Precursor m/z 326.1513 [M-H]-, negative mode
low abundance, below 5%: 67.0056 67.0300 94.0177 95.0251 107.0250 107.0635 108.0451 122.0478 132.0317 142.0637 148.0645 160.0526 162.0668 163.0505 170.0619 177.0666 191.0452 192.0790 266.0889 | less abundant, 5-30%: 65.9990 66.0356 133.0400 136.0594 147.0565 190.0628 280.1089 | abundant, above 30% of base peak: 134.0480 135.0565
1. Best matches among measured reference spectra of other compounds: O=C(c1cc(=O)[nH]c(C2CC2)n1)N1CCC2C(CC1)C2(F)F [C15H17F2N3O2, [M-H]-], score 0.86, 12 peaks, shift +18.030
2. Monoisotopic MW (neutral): 327.1583
3. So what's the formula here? C18H21N3O3
4. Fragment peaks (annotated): 135.0565 C7H7N2O-; 134.0480 C7H6N2O-; 66.0356 C4H4N-
5. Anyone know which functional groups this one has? amide; alcohol; benzene ring; pyrimidine
6. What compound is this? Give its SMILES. CN(C(=O)c1cc(=O)[nH]c(C2CC2)n1)C(CCO)c1ccccc1
7. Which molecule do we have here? 2-cyclopropyl-N-(3-hydroxy-1-phenylpropyl)-N-methyl-6-oxo-1,6-dihydropyrimidine-4-carboxamide
8. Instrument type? Bruker timsTOF Pro 2
9. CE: 60 eV
10. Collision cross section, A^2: 182.1
